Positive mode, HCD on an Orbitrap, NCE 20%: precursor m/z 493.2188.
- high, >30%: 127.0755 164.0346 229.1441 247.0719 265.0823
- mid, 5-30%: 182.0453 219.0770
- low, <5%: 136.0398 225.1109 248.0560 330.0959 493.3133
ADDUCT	[M+H]+
FORMULA	C24H32N2O9
GROUPS	carboxylic acid; ester; amide; phenol; benzene ring
SMILES	CC=C(NC(=O)c1cccc(NC=O)c1O)C(=O)OC(C)C(OC(=O)C(C)CC)C(CC)C(=O)O
